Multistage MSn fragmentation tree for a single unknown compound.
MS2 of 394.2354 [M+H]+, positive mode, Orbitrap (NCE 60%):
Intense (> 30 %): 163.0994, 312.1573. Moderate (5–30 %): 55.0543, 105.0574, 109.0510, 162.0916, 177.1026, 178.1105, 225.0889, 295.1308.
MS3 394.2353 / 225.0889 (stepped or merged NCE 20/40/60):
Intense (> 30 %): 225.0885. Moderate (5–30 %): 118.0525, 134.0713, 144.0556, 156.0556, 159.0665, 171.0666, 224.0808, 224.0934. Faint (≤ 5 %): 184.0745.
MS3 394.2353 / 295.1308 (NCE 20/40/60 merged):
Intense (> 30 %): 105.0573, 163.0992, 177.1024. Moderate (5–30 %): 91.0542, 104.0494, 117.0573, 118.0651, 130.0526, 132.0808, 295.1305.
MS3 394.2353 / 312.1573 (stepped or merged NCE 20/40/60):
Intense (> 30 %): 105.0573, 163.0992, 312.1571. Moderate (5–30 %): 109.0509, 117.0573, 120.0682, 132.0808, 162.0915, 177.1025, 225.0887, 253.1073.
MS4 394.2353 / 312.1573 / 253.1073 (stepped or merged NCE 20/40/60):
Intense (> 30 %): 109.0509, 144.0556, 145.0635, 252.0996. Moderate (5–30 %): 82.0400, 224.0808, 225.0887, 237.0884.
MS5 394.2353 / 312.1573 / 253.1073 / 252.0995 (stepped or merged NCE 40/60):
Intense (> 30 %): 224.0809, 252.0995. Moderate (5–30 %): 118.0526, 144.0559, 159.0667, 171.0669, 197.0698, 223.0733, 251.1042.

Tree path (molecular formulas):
C21H28N7O+, minus C10H19NO gives C11H9N6+
C21H28N7O+, minus C6H13N gives C15H15N6O+
C21H28N7O+, minus C6H10 gives C15H18N7O+
{"formula": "C21H27N7O", "smiles": "c1(N2CCOCC2)ccc(Nc2nc(NC3CCCCC3)c3[nH]cnc3n2)cc1", "name": "Reversine"}
